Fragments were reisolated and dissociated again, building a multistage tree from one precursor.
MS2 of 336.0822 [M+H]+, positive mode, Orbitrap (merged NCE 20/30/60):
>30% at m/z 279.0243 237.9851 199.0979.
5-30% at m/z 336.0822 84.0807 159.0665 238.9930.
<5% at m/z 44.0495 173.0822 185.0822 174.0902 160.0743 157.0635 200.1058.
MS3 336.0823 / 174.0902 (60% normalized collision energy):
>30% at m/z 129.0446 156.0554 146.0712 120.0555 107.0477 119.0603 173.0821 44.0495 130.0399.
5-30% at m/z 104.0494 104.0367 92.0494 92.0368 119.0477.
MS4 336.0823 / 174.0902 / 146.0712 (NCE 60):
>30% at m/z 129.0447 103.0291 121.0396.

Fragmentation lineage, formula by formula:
C14H19BrN5+, minus C5H9BrN gives C9H10N4+, minus CH2N gives C8H8N3+
Molecular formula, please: C14H18BrN5. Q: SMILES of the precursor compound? CN1CCN(c2ncnc3c2c(Br)cn3C2CC2)CC1.
